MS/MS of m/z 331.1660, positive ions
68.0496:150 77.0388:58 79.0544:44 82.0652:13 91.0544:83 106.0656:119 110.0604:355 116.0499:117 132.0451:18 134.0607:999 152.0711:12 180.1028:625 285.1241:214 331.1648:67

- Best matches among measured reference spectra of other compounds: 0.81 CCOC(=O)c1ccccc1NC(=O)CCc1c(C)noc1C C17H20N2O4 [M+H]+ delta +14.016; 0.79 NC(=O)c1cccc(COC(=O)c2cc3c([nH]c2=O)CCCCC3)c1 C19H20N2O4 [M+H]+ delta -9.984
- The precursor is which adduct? [M+H]+
- What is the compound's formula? C18H22N2O4
- Molecular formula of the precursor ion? C18H23N2O4+
- Assign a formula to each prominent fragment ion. 285.1241 C16H17N2O3+; 180.1028 C10H14NO2+; 134.0607 C8H8NO+; 116.0499 C8H6N+; 110.0604 C6H8NO+; 106.0656 C7H8N+; 91.0544 C7H7+; 68.0496 C4H6N+
- Detected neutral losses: C2H6O (ethanol) to 285.1241
- Diagnostic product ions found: 77.0388 = phenyl
- Structural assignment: CCOC(=O)c1ccccc1N(C)C(=O)CCc1c(C)noc1C
- Which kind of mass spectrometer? Bruker timsTOF Pro 2
- CE: 20/40/60 eV combined
- CCS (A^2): 174.4
